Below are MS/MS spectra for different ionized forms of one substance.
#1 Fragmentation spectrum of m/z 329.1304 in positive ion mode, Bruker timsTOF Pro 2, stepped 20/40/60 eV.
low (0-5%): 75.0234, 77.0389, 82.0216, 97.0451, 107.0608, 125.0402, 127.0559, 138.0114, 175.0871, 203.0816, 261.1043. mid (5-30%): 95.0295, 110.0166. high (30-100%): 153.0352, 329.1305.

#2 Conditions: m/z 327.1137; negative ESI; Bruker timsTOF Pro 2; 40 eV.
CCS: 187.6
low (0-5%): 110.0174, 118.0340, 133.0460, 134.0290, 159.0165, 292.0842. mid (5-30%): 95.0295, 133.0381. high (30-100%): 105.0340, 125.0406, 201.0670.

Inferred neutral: 328.1231 from 329.1304 as [M+H]+, 328.1210 from 327.1137 as [M-H]-
FORMULA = C18H17FN2O3
FRAGMENTS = from the [M+H]+ precursor, 153.0352 C8H6FO2+, 110.0166 C6H3FO+, 107.0608 C6H7N2+, 95.0295 C6H4F+, 77.0389 C6H5+
SMILES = COc1ccc(C(=O)Nc2ccc(NC(=O)C3CC3)cc2)c(F)c1
NAME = N-(4-cyclopropaneamidophenyl)-2-fluoro-4-methoxybenzamide
